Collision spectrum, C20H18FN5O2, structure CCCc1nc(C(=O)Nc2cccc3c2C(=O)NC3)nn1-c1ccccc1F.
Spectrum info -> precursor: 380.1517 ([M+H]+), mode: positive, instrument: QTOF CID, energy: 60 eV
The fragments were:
| m/z | rel. int. | ion |
|---|---|---|
| 362.141 | 5 | C20H17FN5O+ |
| 237.075 | 4 |  |
| 232.088 | 10 | C12H11FN3O+ |
| 163.031 | 4 |  |
| 135.036 | 100 |  |
| 132.045 | 3 | C8H6NO+ |
| 123.034 | 13 |  |
| 107.030 | 31 |  |
| 95.029 | 27 | C6H4F+ |
| 89.039 | 30 | C7H5+ |
| 83.030 | 47 |  |
| 75.023 | 3 | C6H3+ |
